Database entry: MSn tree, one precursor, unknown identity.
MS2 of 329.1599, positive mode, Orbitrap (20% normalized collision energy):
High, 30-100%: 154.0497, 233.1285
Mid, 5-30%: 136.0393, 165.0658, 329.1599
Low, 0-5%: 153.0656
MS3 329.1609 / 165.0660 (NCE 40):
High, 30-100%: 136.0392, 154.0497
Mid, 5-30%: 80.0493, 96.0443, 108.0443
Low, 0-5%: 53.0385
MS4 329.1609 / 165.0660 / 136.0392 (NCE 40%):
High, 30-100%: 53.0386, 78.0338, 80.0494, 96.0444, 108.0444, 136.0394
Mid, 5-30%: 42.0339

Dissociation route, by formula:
C17H21N4O3+, minus C9H12N2O gives C8H9N2O2+, minus CH3N gives C7H6NO2+
Ion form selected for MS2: [M+H]+. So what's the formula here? C17H20N4O3. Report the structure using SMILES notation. Cn1cccc(C(=O)N2CCC(COc3ncccn3)CC2)c1=O.
